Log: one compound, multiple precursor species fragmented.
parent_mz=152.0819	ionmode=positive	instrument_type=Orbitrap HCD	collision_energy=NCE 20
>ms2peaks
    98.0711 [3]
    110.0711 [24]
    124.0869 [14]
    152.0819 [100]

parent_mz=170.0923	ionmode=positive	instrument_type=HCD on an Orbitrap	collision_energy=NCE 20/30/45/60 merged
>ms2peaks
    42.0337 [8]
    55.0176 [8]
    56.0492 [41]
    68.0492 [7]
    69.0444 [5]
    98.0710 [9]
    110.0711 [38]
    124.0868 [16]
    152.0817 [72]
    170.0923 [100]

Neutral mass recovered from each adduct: 169.0852 from 152.0819 as [M+H-H2O]+; 169.0850 from 170.0923 as [M+H]+.
{"formula": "C7H11N3O2", "fragments": "from the [M+H-H2O]+ precursor, 124.0869 C6H10N3+, 110.0711 C5H8N3+", "smiles": "Cc1nnc(CCC(=O)O)n1C"}
